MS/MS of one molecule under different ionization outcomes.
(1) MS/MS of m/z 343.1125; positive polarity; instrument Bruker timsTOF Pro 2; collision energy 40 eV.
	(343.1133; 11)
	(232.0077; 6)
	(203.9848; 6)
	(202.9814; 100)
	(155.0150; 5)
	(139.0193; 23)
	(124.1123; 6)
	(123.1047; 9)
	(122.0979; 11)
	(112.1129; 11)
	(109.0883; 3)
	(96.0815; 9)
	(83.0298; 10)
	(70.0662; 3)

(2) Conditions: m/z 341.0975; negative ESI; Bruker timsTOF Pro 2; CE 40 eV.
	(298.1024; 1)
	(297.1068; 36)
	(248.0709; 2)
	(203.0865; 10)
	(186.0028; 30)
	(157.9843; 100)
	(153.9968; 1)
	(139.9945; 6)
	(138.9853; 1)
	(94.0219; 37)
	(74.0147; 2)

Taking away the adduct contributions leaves 342.1052 from 343.1125 as [M+H]+; 342.1048 from 341.0975 as [M-H]-.
{"formula": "C15H19FN2O4S", "fragments": "from the [M-H]- precursor, 297.1068 C14H18FN2O2S-, 203.0865 C8H15N2O2S-, 186.0028 C7H5FNO2S-, 157.9843 C6H3FO2S-, 94.0219 C6H3F-", "smiles": "O=S(=O)(c1ccc(C(=O)O)cc1F)N1CCC12CCN(C)CC2", "name": "3-fluoro-4-({7-methyl-1,7-diazaspiro[3.5]nonan-1-yl}sulfonyl)benzoic acid"}
